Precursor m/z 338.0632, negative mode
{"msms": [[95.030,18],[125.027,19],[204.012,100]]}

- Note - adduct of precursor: [M+Cl]-
- Which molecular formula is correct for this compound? C13H18FNO4S
- Precursor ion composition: C13H18ClFNO4S-
- Molecular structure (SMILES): COc1ccc(F)cc1S(=O)(=O)NCC1(O)CCCC1
- Instrument: Orbitrap ID-X
- CE: NCE 60
